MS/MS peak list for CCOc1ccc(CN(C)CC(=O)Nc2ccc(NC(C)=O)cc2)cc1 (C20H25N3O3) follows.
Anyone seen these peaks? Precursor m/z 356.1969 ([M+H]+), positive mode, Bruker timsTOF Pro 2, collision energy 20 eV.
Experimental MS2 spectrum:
{"peak_mz": [135.0812, 107.0490, 238.0862], "int": [100, 11, 2], "label": ["C9H11O+", "C7H7O+", ""]}
